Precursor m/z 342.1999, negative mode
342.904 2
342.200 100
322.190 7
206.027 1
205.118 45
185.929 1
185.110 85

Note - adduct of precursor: [M-H]-. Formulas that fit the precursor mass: C17H27F2N3O2 (+0.1 ppm), C19H31ClFNO (-1.9 ppm), C12H30FN5O3S (+5.4 ppm), C15H29N5O2S (+8.7 ppm); 25 CHNOPSFCl formulas within 10 ppm. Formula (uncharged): C17H27F2N3O2. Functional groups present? lactam; urea; piperidine. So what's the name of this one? 1-[1-(4,4-difluorocyclohexyl)ethyl]-3-(3-oxo-octahydroindolizin-1-yl)urea. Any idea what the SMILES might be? CC(NC(=O)NC1CC(=O)N2CCCCC12)C1CCC(F)(F)CC1. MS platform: Bruker timsTOF Pro 2. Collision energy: 20 eV. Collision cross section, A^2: 184.7.
